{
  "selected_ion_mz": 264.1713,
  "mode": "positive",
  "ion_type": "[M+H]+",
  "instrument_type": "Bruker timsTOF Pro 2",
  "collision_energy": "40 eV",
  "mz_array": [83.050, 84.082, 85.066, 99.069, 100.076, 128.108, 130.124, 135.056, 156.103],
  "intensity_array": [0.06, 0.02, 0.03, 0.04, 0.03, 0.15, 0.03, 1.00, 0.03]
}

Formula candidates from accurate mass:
C7H21N9S (-0.1 ppm), C11H22FN3O3 (-1.9 ppm), C14H21N3O2 (+2.5 ppm), C9H22ClN7 (+5.7 ppm), C7H18FN9O (+8.3 ppm); 7 CHNOPSFCl formulas within 10 ppm
Which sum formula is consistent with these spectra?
C14H21N3O2
Which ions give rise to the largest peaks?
135.056 C7H7N2O+, 128.108 C7H14NO+, 83.050 C5H7O+
Compound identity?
3-ethyl-1-(2-methylpyridin-4-yl)-3-[(oxolan-2-yl)methyl]urea
Molecular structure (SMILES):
Cc1cc(NC(=O)N(CC)CC2CCCO2)ccn1
